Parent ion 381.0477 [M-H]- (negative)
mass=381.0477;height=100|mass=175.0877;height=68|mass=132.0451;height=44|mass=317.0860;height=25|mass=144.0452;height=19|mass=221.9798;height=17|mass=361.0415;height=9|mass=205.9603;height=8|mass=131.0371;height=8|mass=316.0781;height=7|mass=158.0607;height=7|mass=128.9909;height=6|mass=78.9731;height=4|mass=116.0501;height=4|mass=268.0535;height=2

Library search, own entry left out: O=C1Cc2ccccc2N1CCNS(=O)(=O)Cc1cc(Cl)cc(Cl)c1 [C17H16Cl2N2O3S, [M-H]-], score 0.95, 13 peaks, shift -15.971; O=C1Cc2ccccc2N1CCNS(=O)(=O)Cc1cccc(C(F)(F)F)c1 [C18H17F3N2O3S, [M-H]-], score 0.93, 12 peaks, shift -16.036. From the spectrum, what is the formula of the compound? C17H16ClFN2O3S. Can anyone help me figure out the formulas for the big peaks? 361.0415 C17H14ClN2O3S-, 221.9798 C7H6ClFNO2S-, 175.0877 C10H11N2O-, 158.0607 C10H8NO-, 144.0452 C9H6NO-, 132.0451 C8H6NO-, 128.9909 C6H3ClF-, 78.9731 HNO2S-. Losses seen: FH (hydrogen fluoride) to 361.0415. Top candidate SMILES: Clc1ccc(CS(=O)(=O)NCCN2C(=O)Cc3ccccc32)cc1F. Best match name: 1-(4-chloro-3-fluorophenyl)-N-[2-(2-oxo-2,3-dihydro-1H-indol-1-yl)ethyl]methanesulfonamide. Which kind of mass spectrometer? Bruker timsTOF Pro 2. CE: stepped 20/40/60 eV. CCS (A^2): 174.9.
